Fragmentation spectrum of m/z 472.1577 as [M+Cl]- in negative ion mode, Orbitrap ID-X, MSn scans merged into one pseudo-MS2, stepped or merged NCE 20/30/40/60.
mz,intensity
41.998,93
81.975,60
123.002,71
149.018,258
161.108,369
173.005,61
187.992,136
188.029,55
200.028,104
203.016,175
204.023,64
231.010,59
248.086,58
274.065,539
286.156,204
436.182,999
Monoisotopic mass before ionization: 437.1885. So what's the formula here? C23H27N5O2S. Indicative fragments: 41.998 = cyanate. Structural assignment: CCCC(NC(=O)c1cnc2snc(C)c2c1)C(=O)Nc1cccc(N2CCCC2)c1.
